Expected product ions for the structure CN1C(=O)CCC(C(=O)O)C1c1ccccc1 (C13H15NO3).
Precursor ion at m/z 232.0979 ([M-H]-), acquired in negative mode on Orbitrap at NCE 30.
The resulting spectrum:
S [over 30%]: m/z 131.086	188.108
M [5 to 30%]: m/z 111.025	232.098
